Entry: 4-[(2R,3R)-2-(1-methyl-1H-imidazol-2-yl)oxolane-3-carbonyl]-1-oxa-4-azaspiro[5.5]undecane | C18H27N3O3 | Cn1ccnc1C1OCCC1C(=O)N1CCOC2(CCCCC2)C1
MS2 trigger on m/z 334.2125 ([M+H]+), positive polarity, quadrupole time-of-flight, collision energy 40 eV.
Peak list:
peaks <- data.frame(mass = c(88.040, 95.086, 97.029, 109.040, 111.056, 113.097, 133.076, 135.092, 149.071, 151.087, 153.103, 154.123, 161.071, 179.082, 181.098, 182.119, 197.093, 234.149, 252.160, 334.213),
  ab = c(3, 10, 4, 3, 11, 8, 4, 6, 3, 2, 5, 4, 5, 100, 2, 6, 3, 7, 7, 4),
  annotation = c("C3H6NO2+", "C7H11+", "C5H5O2+", "C5H5N2O+", "C5H7N2O+", "C7H13O+", "C8H9N2+", "C8H11N2+", "C8H9N2O+", "C8H11N2O+", "C8H13N2O+", "C9H16NO+", "C9H9N2O+", "C9H11N2O2+", "C9H13N2O2+", "C10H16NO2+", NA, "C14H20NO2+", "C14H22NO3+", "C18H28N3O3+"))
Collision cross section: 180.6
